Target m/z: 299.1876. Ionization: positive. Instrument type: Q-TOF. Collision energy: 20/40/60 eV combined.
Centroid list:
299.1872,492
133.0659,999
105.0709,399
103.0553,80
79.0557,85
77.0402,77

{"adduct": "[M+H]+", "neutral_mass": "298.1794", "precursor_ion": "C17H23N4O+", "formula": "C17H22N4O", "groups": "amide, benzene ring, piperidine", "name": "1-(2,4-dimethylbenzoyl)-3-(4-methyl-4H-1,2,4-triazol-3-yl)piperidine", "smiles": "Cc1ccc(C(=O)N2CCCC(c3nncn3C)C2)c(C)c1"}
